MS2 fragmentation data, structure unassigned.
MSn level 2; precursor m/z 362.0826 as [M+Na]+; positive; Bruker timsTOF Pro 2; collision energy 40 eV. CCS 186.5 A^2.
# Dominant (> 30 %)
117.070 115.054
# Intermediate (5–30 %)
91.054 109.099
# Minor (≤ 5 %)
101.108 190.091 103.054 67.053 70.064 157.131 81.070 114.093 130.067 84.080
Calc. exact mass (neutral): 339.0929. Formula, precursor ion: C19H17NNaO3S+. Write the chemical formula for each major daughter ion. 117.070 C9H9+, 115.054 C9H7+, 103.054 C8H7+, 91.054 C7H7+. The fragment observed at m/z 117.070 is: C9H9+. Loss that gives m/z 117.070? C10H8NNaO3S. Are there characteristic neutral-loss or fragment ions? 91.054 = benzyl/tropylium. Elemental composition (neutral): C19H17NO3S. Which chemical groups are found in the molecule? sulfone, benzene ring. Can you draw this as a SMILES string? O=S(=O)(CC=Cc1ccccc1)Cc1coc(-c2ccccc2)n1.
